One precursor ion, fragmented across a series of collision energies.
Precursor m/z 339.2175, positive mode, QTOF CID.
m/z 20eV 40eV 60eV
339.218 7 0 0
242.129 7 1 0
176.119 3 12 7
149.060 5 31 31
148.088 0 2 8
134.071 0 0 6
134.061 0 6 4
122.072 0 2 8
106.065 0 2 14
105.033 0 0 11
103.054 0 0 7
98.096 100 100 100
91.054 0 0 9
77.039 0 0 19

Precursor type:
[M+H]+
Give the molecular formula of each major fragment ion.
176.119 C10H14N3+; 106.065 C7H8N+; 105.033 C7H5O+; 98.096 C6H12N+; 77.039 C6H5+
Elemental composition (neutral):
C20H26N4O
Predicted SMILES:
NC(=O)c1ccc(CN(Cc2ccccn2)C2CCCNCC2)cc1
